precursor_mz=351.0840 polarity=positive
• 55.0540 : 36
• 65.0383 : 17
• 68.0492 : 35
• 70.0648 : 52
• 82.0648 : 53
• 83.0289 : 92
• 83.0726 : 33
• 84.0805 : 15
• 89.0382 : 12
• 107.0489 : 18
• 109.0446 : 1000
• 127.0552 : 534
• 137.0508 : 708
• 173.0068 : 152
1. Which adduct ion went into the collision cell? [M+H]+
2. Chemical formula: C13H19FN2O4S2
3. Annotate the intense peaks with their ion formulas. 173.0068 C7H6FO2S+; 109.0446 C7H6F+; 82.0648 C5H8N+; 70.0648 C4H8N+; 55.0540 C4H7+
4. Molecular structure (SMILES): Cc1ccc(S(=O)(=O)N2CCCC(NS(C)(=O)=O)C2)cc1F
5. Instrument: Orbitrap ID-X
6. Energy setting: NCE 60%
